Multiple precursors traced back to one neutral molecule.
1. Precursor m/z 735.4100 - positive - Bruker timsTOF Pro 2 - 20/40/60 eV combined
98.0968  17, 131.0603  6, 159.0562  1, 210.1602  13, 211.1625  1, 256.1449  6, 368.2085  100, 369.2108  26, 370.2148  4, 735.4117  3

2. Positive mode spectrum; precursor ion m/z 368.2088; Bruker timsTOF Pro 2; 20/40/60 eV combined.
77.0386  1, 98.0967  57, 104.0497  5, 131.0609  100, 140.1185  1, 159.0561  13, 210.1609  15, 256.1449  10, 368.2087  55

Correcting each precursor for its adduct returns 367.2014 from 735.4100 as [2M+H]+, 367.2015 from 368.2088 as [M+H]+.
Deduce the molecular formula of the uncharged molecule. C20H25N5O2. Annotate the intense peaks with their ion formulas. from the [2M+H]+ precursor, 368.2085 C20H26N5O2+; 256.1449 C15H18N3O+; 210.1602 C11H20N3O+; 131.0603 C8H7N2+; 98.0968 C6H12N+. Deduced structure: CC(C)c1nc(C2CCCCCN2C(=O)Cc2c[nH]c3ncccc23)no1. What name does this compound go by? 1-{2-[5-(propan-2-yl)-1,2,4-oxadiazol-3-yl]azepan-1-yl}-2-{1H-pyrrolo[2,3-b]pyridin-3-yl}ethan-1-one.
